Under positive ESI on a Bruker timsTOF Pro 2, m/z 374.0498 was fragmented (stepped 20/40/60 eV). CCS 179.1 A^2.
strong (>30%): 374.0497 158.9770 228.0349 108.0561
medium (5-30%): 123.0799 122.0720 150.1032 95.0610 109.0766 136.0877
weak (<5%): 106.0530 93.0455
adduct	[M+H]+
neutral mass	373.0419
fragments	158.9770 C7H5Cl2+; 122.0720 C6H8N3+; 108.0561 C5H6N3+
formula	C15H17Cl2N3O2S
smiles	Cn1cc(C2CCCN2S(=O)(=O)Cc2c(Cl)cccc2Cl)cn1
